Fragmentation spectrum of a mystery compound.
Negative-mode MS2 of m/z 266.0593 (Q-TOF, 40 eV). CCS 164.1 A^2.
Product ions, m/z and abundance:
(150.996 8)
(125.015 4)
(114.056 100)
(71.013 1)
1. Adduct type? [M-H]-
2. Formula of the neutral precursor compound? C13H14ClNO3
3. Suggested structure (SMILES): O=C(Cc1cccc(Cl)c1)NC1CC(C(=O)O)C1
